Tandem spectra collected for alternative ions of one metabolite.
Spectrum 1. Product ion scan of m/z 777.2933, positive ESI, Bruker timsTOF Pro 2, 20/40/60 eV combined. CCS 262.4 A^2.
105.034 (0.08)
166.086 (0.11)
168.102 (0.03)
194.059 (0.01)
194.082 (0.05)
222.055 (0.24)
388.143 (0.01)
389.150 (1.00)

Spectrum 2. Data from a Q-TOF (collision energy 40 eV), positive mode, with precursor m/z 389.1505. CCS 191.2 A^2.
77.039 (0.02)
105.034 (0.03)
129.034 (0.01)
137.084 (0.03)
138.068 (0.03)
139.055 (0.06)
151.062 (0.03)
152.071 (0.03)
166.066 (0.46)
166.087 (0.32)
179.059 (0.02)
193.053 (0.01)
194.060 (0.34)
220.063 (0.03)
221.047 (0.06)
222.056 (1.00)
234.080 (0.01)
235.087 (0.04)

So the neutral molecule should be 388.1430 from 777.2933 as [2M+H]+, 388.1432 from 389.1505 as [M+H]+.
Anyone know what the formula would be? C23H20N2O4
Main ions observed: from the [M+H]+ precursor, 222.056 C14H8NO2+, 221.047 C14H7NO2+, 194.060 C13H8NO+, 166.087 C9H12NO2+, 166.066 C12H8N+
2D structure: c1cc(N(C)C(=O)c2ccc3noc(-c4ccccc4)c3c2)cc(OC)c1OC
Which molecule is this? N-(3,4-dimethoxyphenyl)-N-methyl-3-phenyl-2,1-benzoxazole-5-carboxamide
